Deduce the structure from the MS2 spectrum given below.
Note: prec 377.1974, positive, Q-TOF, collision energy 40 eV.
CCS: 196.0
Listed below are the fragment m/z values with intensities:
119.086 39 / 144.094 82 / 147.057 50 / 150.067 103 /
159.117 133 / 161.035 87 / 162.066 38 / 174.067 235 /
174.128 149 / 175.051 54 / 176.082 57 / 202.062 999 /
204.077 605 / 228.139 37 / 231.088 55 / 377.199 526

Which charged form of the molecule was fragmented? [M+H]+. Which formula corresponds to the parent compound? C22H24N4O2. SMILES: Cc1ccc(C2CCN(C(=O)c3ccc(=O)n(-c4cnn(C)c4)c3)C2)c(C)c1.
